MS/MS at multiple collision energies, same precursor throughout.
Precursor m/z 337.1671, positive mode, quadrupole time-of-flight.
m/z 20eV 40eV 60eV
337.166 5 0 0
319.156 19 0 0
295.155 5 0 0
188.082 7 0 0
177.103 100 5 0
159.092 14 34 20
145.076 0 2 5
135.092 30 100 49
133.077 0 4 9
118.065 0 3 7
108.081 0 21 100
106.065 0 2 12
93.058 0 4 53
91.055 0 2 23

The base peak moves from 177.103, C10H13N2O+, at the lowest energy to 108.081, C7H10N+, at the highest.
Q: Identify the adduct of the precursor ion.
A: [M+H]+
Q: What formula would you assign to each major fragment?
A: 319.156 C19H19N4O+, 177.103 C10H13N2O+, 159.092 C10H11N2+, 135.092 C8H11N2+, 108.081 C7H10N+, 106.065 C7H8N+, 91.055 C7H7+
Q: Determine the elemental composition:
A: C19H20N4O2
Q: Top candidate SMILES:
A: CC(=O)Nc1ccc(C)cc1NCc1nc(-c2cccc(C)c2)no1
